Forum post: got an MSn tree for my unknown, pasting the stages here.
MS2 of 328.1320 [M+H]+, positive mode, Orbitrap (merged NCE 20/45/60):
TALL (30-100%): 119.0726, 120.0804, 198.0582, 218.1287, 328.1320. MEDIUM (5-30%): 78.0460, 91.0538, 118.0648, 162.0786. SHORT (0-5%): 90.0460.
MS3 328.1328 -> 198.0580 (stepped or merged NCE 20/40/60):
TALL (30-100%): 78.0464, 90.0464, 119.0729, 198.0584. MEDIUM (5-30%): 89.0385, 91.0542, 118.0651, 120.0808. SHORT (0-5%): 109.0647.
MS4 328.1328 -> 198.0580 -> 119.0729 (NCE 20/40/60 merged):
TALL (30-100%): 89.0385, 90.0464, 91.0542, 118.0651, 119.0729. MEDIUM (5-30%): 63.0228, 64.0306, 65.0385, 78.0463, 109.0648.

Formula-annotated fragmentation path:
C14H22N3O4S+ -(C5H10N2O2)-> C9H12NO2S+ -(CH3O2S)-> C8H9N+
{"formula": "C14H21N3O4S", "smiles": "CN(c1cccc(CNC(=O)NC2(C)COC2)c1)S(C)(=O)=O"}
